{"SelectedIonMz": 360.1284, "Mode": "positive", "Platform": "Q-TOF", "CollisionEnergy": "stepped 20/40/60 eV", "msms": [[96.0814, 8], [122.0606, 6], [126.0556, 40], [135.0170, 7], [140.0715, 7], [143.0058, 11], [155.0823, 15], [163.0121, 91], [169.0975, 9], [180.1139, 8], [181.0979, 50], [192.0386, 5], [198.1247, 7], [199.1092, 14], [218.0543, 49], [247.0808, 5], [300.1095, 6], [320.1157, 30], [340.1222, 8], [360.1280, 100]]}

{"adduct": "[M+H]+", "formula": "C14H16F3N5O3", "smiles": "C1(N2CC(C(=O)NC)CC2=O)CN(C(=O)c2nc[nH]c2C(F)(F)F)C1", "name": "N-methyl-5-oxo-1-{1-[5-(trifluoromethyl)-1H-imidazole-4-carbonyl]azetidin-3-yl}pyrrolidine-3-carboxamide"}
